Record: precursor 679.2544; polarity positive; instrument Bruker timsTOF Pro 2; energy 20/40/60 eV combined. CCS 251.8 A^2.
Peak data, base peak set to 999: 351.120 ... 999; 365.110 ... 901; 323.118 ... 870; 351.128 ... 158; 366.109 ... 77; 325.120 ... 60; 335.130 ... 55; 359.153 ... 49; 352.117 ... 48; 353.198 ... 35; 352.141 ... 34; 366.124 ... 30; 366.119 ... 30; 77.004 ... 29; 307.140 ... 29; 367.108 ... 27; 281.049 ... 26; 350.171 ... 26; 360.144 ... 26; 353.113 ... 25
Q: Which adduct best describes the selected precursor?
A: [2M+Na]+
Q: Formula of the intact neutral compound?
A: C17H17FN4O2
Q: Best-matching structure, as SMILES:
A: C#CCCC1(CCNC(=O)CC2C(=O)Nc3c(F)cccc32)N=N1
Q: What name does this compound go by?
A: N-{2-[3-(but-3-yn-1-yl)-3H-diazirin-3-yl]ethyl}-2-(7-fluoro-2-oxo-2,3-dihydro-1H-indol-3-yl)acetamide
